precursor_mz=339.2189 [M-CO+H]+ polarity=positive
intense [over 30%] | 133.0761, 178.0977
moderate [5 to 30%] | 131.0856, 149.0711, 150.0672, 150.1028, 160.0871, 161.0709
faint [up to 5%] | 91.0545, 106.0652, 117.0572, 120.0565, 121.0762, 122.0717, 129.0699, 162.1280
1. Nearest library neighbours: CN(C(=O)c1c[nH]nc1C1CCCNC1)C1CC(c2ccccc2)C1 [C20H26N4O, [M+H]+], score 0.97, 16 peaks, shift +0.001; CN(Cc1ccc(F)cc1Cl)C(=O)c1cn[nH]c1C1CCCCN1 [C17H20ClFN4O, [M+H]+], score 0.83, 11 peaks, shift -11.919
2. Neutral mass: 366.2056
3. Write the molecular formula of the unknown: C21H26N4O2
4. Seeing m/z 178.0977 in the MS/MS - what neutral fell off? C11H15N
5. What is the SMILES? C1CCc2c(CC(=O)NC(CN3CCCC3=O)c3ccccc3)n[nH]c2C1
6. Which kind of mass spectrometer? Bruker timsTOF Pro 2
7. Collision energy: 40 eV
8. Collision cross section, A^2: 187.8
